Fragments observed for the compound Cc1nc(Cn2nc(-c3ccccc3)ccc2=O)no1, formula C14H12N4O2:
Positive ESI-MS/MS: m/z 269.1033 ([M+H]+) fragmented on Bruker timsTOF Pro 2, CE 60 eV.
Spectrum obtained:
Intense, 30-100%: 77.0389; 101.0390; 103.0418; 103.0545; 115.0547; 128.0499; 128.0624; 130.0655
